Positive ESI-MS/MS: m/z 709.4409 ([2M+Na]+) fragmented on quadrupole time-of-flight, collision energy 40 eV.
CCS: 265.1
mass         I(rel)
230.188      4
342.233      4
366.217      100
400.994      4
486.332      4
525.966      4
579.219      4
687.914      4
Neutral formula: C20H29N3O2
Note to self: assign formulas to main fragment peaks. 230.188 C14H25NNa+
Give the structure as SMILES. C1CC(C(=O)Nc2ccncc2)CCC1NC(=O)CC1CCCCC1
Which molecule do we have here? 4-(2-cyclohexylacetamido)-N-(pyridin-4-yl)cyclohexane-1-carboxamide
